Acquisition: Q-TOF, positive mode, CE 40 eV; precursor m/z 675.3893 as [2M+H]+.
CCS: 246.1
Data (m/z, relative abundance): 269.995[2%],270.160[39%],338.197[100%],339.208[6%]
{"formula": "C19H23N5O", "smiles": "CC(CNC(=O)c1cc(N(C)C)nc2ccccc12)Cn1ccnc1", "name": "2-(dimethylamino)-N-[3-(1H-imidazol-1-yl)-2-methylpropyl]quinoline-4-carboxamide"}
